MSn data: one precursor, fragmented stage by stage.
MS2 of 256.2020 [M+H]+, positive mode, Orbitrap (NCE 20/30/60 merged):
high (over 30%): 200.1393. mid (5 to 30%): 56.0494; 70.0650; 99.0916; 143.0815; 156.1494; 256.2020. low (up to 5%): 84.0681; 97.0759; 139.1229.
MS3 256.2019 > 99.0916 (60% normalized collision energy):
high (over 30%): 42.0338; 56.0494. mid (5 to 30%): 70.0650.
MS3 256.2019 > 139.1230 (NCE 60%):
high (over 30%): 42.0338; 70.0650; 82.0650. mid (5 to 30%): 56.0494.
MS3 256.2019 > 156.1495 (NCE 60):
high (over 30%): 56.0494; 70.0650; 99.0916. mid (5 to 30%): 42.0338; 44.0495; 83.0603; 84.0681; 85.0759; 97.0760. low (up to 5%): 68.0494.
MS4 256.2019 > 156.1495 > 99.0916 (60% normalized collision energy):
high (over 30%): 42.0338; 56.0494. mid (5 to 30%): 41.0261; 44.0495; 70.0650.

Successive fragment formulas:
C13H26N3O2+ -(C8H15NO2)-> C5H11N2+
C13H26N3O2+ -(C5H11NO2)-> C8H15N2+
C13H26N3O2+ -(C5H8O2)-> C8H18N3+ -(C3H7N)-> C5H11N2+
- Best-fit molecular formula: C13H25N3O2
- Structure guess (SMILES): CC(C)(C)OC(=O)N1CCN(CC2CNC2)CC1
